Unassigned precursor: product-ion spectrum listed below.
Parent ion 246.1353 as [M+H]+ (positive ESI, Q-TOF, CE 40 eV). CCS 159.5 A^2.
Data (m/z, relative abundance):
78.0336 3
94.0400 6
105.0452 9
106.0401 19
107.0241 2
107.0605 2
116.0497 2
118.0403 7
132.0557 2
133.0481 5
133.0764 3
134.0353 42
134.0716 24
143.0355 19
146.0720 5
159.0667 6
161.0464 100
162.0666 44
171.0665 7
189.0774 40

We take [M+H]+, so the intact neutral weighs 246.1353 - 1.0073 = 245.1280 Da.
Entry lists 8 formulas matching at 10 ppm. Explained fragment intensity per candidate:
C12H15N5O +1.5 ppm, 99%
C9H16FN5O2 -3.2 ppm, 3%
C12H23NS2 +3.4 ppm, 40%
C10H20N3O2P -5.3 ppm, 3%
C7H15F4N5 +6.8 ppm, 5%
The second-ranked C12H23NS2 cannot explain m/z 134.0353, whereas C12H15N5O assigns it as C6H4N3O+.
The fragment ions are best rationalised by C12H15N5O (delta +1.5 ppm, RDBE 8).
Main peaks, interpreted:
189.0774 C9H9N4O+, loss of C3H7N
161.0464 C7H5N4O+, loss of C5H11N
143.0355 C7H3N4+, loss of C5H13NO
134.0716 C7H8N3+, loss of C5H8N2O
134.0353 C6H4N3O+, loss of C6H12N2
118.0403 C6H4N3+, loss of C6H12N2O
106.0401 C5H4N3+, loss of C7H12N2O
The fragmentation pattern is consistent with CCn1cc(-c2n[nH]cc2C(=O)NC2CC2)cn1, formula C12H15N5O.
